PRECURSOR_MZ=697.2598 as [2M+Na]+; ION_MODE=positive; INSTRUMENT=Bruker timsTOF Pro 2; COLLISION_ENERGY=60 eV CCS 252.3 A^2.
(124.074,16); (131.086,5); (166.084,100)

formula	C17H23NO4S
smiles	O=C(CS(=O)(=O)C1CCCc2ccccc21)NCC1CCCO1
